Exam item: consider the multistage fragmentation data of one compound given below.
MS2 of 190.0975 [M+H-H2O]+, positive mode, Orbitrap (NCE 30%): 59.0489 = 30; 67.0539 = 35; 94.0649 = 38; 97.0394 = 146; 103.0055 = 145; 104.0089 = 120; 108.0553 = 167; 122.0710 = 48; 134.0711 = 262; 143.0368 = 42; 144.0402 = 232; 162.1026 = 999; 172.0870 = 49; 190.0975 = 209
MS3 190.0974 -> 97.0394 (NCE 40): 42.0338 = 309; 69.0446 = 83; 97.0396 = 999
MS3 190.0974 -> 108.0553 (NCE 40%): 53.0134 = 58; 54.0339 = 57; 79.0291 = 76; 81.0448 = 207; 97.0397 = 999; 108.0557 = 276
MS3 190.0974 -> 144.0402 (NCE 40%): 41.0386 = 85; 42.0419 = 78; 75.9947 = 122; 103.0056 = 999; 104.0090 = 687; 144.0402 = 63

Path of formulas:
C10H12N3O+ -(C5H6O)-> C5H6N3+
1. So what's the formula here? C10H13N3O2
2. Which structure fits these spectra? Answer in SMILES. O=C(O)C1CCCN(c2ncccn2)C1
3. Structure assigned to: 1-(pyrimidin-2-yl)piperidine-3-carboxylic acid
